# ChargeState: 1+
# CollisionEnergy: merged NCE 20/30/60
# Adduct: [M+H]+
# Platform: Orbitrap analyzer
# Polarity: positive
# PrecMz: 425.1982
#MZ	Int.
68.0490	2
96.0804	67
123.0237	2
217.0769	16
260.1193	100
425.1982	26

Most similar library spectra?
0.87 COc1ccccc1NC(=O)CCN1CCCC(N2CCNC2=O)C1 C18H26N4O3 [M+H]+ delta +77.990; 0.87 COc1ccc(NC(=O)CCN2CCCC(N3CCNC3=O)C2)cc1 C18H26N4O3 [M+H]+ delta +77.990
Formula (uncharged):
C23H25FN4O3
Please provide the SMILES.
CCOc1ccccc1NC(=O)CN1CCC(c2nnc(-c3ccc(F)cc3)o2)CC1
